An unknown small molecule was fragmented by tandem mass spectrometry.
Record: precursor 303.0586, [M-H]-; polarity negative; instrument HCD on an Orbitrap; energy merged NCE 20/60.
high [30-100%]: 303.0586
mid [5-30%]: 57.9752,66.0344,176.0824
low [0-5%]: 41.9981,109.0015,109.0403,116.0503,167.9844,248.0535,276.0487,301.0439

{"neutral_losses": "CHN (hydrogen cyanide) to 276.0487", "formula": "C18H12N2OS", "groups": "nitrile, benzene ring, pyridine, thiophene", "smiles": "N#Cc1c(-c2cccs2)c2c([nH]c1=O)-c1ccccc1CC2", "name": "2-oxo-4-(2-thienyl)-1,2,5,6-tetrahydrobenzo[h]quinoline-3-carbonitrile"}
